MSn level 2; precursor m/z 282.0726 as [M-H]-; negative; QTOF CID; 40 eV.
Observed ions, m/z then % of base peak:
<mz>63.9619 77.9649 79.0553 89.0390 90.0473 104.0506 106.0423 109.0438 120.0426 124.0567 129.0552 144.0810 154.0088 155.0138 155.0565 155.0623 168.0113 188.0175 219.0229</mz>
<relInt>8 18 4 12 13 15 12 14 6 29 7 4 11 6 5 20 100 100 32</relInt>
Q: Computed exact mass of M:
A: 283.0791
Q: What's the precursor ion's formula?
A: C12H13FN3O2S-
Q: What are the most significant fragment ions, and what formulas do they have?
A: 168.0113 C7H6NO2S-, 89.0390 C7H5-, 77.9649 NO2S-, 63.9619 O2S-
Q: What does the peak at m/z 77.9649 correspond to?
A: NO2S-
Q: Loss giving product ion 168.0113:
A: C5H7FN2
Q: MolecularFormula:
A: C12H14FN3O2S
Q: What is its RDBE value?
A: 7
Q: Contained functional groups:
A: sulfonamide, benzene ring, pyrazole, aryl fluoride
Q: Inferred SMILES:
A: Cc1ccc(S(=O)(=O)NCc2cnn(C)c2)c(F)c1
